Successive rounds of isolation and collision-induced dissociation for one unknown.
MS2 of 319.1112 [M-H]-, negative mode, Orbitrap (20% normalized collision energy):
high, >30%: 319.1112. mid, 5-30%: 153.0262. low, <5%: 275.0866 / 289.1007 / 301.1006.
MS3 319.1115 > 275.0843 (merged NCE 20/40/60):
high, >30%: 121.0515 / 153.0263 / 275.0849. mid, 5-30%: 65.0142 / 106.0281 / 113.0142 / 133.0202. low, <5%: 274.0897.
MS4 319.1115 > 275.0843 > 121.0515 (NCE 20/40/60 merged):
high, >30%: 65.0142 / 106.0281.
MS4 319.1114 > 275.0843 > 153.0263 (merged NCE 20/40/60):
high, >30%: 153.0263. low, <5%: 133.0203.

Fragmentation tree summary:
C14H13F2N6O- -(C2H4O)-> C12H9F2N6-
formula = C14H14F2N6O
smiles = Cn1ncc2c(NCCO)nc(Nc3ccc(F)c(F)c3)nc21
